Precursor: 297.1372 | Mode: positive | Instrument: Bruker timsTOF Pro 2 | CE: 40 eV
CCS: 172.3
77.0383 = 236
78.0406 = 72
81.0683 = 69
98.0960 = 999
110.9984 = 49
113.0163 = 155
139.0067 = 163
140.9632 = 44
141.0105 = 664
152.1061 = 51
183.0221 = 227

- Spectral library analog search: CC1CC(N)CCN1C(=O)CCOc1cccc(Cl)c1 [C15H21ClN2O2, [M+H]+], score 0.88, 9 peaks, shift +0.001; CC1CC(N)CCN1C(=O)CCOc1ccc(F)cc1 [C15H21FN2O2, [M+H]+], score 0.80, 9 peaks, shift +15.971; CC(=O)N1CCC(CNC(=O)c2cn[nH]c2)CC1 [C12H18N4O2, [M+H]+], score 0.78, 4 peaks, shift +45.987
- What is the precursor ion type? [M+H]+
- From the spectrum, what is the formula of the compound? C15H21ClN2O2
- Which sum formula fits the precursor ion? C15H22ClN2O2+
- Major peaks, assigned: 141.0105 C7H6ClO+, 113.0163 C6H6Cl+, 98.0960 C6H12N+, 81.0683 C6H9+, 77.0383 C6H5+
- What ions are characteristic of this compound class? 77.0383 = phenyl
- SMILES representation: C1CN(C(=O)CCOc2ccc(Cl)cc2)C(C)CC1N
